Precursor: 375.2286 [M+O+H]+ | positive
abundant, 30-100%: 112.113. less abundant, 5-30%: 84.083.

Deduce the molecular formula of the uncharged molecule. C21H30N2O3. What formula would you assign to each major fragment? 112.113 C7H14N+. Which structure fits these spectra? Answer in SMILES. CCN(CCOc1ccc2c(C)cc(=O)oc2c1)CC1CCCN1CC. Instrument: Bruker timsTOF Pro 2. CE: 40 eV. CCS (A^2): 193.6.
